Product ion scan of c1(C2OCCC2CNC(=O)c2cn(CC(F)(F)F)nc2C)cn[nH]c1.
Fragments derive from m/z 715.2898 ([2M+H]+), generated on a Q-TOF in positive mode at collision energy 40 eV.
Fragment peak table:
**Dominant (30-100%)** 139.0861	151.0863
**Intermediate (5-30%)** 133.0758	191.0429
**Minor (0-5%)** 290.1114
